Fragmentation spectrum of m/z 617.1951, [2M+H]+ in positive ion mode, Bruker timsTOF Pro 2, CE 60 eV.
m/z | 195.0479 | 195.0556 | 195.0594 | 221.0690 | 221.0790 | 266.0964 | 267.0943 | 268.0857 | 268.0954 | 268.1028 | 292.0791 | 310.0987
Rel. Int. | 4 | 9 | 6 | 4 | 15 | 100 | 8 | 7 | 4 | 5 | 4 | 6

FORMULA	C13H16N4O3S
FRAGMENTS	195.0594 C9H11N2OS+
SMILES	COc1cc2nc(C)sc2cc1NC(=O)C(C)NC(N)=O
